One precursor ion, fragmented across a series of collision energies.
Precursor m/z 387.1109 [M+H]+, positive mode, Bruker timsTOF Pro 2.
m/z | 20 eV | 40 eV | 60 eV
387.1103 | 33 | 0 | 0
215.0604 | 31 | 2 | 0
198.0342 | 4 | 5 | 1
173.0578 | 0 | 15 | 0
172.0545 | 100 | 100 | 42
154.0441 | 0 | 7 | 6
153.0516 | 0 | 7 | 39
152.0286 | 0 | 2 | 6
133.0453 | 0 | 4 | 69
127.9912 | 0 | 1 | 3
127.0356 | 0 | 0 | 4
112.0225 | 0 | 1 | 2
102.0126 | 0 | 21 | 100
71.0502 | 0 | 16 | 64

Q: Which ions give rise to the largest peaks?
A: 133.0453 C9H6F+; 102.0126 C2H4N3S+; 71.0502 C4H7O+
Q: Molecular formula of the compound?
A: C16H17F3N4O2S
Q: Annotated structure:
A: CC(NC(=O)Nc1nnc(C2CCCO2)s1)c1cccc(C(F)(F)F)c1
